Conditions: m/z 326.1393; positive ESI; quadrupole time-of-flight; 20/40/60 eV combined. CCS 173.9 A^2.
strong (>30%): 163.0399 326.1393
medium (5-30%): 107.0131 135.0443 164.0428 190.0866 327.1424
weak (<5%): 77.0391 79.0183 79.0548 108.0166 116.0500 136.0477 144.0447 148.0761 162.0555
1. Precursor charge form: [M+H]+
2. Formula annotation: C19H19NO4
3. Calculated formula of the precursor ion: C19H20NO4+
4. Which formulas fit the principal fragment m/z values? 163.0399 C9H7O3+, 135.0443 C8H7O2+, 107.0131 C6H3O2+
5. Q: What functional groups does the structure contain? amide; phenol; benzene ring
6. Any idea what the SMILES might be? CC1CCN(C(=O)c2ccc3c(c2)OCCO3)c2c(O)cccc21
